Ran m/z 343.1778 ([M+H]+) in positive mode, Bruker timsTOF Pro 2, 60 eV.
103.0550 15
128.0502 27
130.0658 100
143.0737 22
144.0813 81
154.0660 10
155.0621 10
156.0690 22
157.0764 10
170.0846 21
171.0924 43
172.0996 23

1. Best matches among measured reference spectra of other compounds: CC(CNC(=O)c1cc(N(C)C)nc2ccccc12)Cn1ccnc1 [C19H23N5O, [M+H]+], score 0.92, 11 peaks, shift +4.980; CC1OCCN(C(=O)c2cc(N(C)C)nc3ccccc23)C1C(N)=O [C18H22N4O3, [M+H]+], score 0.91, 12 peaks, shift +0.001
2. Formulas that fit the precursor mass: C18H22N4O3 (+3.9 ppm), C13H31ClN4S2 (+7.8 ppm), C18H25ClF2N2 (+9.0 ppm), C11H27FN6OS2 (+9.8 ppm); 46 CHNOPSFCl formulas within 10 ppm
3. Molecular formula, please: C18H22N4O3
4. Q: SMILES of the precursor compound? COC1CC(C(N)=O)N(C(=O)c2cc(N(C)C)nc3ccccc23)C1
5. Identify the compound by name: (2S,4S)-1-[2-(dimethylamino)quinoline-4-carbonyl]-4-methoxypyrrolidine-2-carboxamide
